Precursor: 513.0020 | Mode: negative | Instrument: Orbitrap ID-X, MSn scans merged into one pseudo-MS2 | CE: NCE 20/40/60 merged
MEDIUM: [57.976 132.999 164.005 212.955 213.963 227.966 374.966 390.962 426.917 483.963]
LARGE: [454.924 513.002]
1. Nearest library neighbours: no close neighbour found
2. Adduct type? [M-H]-
3. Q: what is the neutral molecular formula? C18H18N4O6S4
4. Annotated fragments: 483.963 C16H12N4O6S4-; 454.924 C14H7N4O6S4-; 213.963 C7H4NO3S2-
5. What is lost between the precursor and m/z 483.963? C2H5
6. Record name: ABTS
7. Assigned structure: CCn1c(=NN=c2sc3cc(S(=O)(=O)O)ccc3n2CC)sc2cc(S(=O)(=O)O)ccc21
